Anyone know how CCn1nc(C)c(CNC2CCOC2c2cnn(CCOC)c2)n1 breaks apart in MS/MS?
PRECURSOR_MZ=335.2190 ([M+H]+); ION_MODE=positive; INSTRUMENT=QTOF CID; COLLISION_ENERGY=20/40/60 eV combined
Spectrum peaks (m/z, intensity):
[96.056,37] = C4H6N3+
[124.088,100] = C6H10N3+
[139.087,23] = C7H11N2O+
[195.112,20] = C10H15N2O2+
[305.210,22] = C15H25N6O+
[317.209,36] = C16H25N6O+
[335.219,38] = C16H27N6O2+
